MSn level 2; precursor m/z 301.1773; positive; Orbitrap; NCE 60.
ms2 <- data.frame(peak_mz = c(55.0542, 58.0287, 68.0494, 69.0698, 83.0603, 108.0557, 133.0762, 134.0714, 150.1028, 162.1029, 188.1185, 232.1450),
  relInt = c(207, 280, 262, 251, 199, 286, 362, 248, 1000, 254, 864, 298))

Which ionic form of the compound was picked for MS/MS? [M+H]+
Candidate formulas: C7H22ClFN10 (-0.4 ppm), C15H20N6O (+0.5 ppm), C10H20F4N6 (+4.9 ppm); 10 CHNOPSFCl formulas within 5 ppm
Which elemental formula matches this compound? C15H20N6O
Assign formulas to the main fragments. 188.1185 C11H14N3+, 150.1028 C8H12N3+, 133.0762 C8H9N2+
Interpret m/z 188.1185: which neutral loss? C4H7N3O
rdbe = 9
Can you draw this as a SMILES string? Cc1cc(NCC2CCC(c3ncn[nH]3)O2)nc(C2CC2)n1
